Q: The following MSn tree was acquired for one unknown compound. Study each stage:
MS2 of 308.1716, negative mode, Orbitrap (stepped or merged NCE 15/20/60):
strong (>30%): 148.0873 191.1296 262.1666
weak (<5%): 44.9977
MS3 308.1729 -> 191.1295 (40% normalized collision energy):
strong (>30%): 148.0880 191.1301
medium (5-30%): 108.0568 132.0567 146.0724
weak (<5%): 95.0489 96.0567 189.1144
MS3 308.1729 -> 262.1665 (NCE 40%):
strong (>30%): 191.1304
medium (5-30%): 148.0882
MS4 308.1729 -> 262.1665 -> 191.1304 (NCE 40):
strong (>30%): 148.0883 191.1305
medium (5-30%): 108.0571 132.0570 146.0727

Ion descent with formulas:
C14H22N5O3- -(C4H7NO3)-> C10H15N4-
C14H22N5O3- -(CH2O2)-> C13H20N5O- -(C3H5NO)-> C10H15N4-
Question: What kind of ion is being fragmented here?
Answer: [M+HCOO]-
Question: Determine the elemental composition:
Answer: C13H21N5O
Question: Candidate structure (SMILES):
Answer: CCNC(=O)N1CC(c2n[nH]c(C)n2)C(C2CC2)C1
